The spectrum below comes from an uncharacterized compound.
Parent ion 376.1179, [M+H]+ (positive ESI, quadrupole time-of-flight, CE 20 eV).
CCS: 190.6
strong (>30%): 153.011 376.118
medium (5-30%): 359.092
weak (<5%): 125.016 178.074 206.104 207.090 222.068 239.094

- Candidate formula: C17H18ClN5O3
- Give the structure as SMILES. Cc1ccc(Cl)cc1C(=O)N1CCC(NC(=O)c2cc(C(N)=O)[nH]n2)C1
